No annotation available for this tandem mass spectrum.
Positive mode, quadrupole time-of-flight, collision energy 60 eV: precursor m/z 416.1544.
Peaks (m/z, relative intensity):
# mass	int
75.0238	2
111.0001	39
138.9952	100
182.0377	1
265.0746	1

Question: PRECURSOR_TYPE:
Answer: [M+H]+
Question: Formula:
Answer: C22H23ClFN3O2
Question: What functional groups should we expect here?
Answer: amide, urea, benzene ring, aryl fluoride, aryl chloride
Question: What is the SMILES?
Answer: O=C(NC1CC1c1cccc(F)c1)N1CCCN(C(=O)c2ccc(Cl)cc2)CC1
Question: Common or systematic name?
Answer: 4-(4-chlorobenzoyl)-N-[(1R,2S)-2-(3-fluorophenyl)cyclopropyl]-1,4-diazepane-1-carboxamide
